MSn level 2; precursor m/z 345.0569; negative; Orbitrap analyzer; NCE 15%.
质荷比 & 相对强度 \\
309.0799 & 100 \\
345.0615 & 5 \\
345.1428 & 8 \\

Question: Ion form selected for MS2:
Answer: [M+Cl]-
Question: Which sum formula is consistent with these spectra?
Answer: C18H15ClN2O
Question: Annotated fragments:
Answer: 309.0799 C18H14ClN2O-
Question: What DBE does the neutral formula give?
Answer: 12
Question: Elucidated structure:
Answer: N(C(=O)Cc1ccc(Cl)cc1)c1cccc2nc(C)ccc12
